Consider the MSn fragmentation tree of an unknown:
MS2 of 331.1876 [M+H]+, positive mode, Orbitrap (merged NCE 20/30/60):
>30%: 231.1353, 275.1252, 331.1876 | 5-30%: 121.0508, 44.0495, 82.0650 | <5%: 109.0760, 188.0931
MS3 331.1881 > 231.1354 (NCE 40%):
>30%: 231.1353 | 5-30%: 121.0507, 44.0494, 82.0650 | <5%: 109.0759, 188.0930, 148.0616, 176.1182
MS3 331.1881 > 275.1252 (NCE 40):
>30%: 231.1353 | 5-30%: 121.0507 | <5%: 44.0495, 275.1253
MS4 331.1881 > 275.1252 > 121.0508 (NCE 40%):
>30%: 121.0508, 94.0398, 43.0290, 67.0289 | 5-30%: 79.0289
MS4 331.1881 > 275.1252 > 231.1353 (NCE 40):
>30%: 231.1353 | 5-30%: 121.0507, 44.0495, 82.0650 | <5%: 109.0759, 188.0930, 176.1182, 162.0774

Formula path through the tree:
C16H23N6O2+ -(C5H8O2)-> C11H15N6+
C16H23N6O2+ -(C4H8)-> C12H15N6O2+ -(C7H10N2O2)-> C5H5N4+
C16H23N6O2+ -(C4H8)-> C12H15N6O2+ -(CO2)-> C11H15N6+
FORMULA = C16H22N6O2
SMILES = CC(C)(C)OC(=O)N1CC2CN(c3ccc4nncn4n3)CC2C1
